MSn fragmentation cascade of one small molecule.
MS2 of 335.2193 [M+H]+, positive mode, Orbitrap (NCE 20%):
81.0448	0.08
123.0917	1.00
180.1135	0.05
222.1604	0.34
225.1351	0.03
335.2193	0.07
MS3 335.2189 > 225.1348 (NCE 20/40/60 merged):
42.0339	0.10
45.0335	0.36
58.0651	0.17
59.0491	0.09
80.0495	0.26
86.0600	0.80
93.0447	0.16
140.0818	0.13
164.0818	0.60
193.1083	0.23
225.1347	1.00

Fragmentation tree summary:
C16H27N6O2+ -(C6H10N2)-> C10H17N4O2+
- Deduce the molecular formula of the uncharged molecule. C16H26N6O2
- Which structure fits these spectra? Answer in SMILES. CCn1c(C2CC(OC)CN2Cc2ccnn2C(C)C)n[nH]c1=O
